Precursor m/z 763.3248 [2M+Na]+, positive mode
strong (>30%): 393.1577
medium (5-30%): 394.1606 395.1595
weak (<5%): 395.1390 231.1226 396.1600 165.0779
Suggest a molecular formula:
C16H26N4O4S
Structural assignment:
c1(C)cc(N2CCCC(NS(=O)(=O)CC3CCCCO3)C2=O)n(C)n1
Compound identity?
N-[1-(1,3-dimethyl-1H-pyrazol-5-yl)-2-oxopiperidin-3-yl]-1-(oxan-2-yl)methanesulfonamide
MS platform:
Bruker timsTOF Pro 2
CE:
60 eV
Collision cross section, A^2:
264.7
